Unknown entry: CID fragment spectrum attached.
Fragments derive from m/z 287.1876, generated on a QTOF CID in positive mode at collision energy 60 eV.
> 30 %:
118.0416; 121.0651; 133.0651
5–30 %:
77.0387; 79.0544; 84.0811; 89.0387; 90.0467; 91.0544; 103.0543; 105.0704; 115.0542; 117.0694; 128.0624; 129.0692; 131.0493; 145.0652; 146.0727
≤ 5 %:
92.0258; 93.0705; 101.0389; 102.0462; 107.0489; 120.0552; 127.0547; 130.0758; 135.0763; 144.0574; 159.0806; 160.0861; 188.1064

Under [M+H]+, neutral M equals 287.1876 - 1.0073 = 286.1803 Da.
Filtering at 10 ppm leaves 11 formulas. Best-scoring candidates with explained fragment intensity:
C13H23FN4O2 -0.6 ppm, 49%
C14H27N2O2P -2.4 ppm, 49%
C16H22N4O +3.4 ppm, 99%
C13H26N4OS -8.4 ppm, 36%
C9H19FN10 +8.8 ppm, 69%
Going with C16H22N4O here - most fragments fit it, +3.4 ppm off, RDBE 8.
Identify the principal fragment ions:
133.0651 C9H9O+, loss of C7H14N4
131.0493 C9H7O+, loss of C7H16N4
121.0651 C8H9O+, loss of C8H14N4
118.0416 C6H4N3+, loss of C10H19NO
103.0543 C8H7+, loss of C8H16N4O
91.0544 C7H7+, loss of C9H16N4O; benzyl/tropylium
90.0467 C7H6+, loss of C9H17N4O
79.0544 C6H7+, loss of C10H16N4O
77.0387 C6H5+, loss of C10H18N4O; phenyl
Candidate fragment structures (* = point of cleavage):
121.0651 *C(*)c1ccc(OC)cc1
79.0544 *c1ccc(*)cc1
77.0387 *c1ccc(*)cc1
Everything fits COc1ccc(C2CCN(CCn3cncn3)CC2)cc1, a C16H22N4O molecule.
